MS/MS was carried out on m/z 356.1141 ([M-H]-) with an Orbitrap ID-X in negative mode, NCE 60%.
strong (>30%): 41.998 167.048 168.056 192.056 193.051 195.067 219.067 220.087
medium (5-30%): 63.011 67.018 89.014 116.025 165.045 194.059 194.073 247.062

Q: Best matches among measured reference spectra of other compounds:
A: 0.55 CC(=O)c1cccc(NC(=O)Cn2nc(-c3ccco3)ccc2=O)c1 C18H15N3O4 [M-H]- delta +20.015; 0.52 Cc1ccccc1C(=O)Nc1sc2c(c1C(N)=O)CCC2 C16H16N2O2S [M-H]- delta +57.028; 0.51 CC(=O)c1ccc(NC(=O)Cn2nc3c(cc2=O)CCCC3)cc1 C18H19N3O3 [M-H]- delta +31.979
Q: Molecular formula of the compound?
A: C20H15N5O2
Q: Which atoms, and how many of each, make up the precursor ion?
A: C20H14N5O2-
Q: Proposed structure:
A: C#CCNC(=O)c1cc(-c2cccnc2)nc2c1cnn2Cc1ccco1
